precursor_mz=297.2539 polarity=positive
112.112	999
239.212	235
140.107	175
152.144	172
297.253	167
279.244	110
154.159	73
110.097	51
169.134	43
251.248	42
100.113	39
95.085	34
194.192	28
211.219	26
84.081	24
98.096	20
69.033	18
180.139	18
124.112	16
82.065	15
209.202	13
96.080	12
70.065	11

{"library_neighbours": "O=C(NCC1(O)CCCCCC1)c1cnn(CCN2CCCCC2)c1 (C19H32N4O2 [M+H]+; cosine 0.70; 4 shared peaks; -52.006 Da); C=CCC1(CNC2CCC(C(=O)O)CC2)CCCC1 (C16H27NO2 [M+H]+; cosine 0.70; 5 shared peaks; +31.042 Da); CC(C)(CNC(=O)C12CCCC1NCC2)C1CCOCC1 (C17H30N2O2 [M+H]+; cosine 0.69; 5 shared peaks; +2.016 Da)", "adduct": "[M+H]+", "candidate_formulas": "C17H32N2O2 (+0.8 ppm), C10H29FN8O (+6.0 ppm), C15H31F3N2 (+9.1 ppm), C13H28N8 (+9.9 ppm)", "formula": "C17H32N2O2", "precursor_ion": "C17H33N2O2+", "fragments": "279.244 C17H31N2O+, 239.212 C14H27N2O+, 152.144 C10H18N+, 140.107 C8H14NO+, 112.112 C7H14N+", "groups": "amide, alcohol, tertiary amine, piperidine", "smiles": "CC1CCCCN1CCC1CCN(C(=O)C(C)(C)O)CC1", "name": "2-hydroxy-2-methyl-1-{4-[2-(2-methylpiperidin-1-yl)ethyl]piperidin-1-yl}propan-1-one", "instrument": "Bruker timsTOF Pro 2", "collision_energy": "40 eV", "ccs": "166.7"}
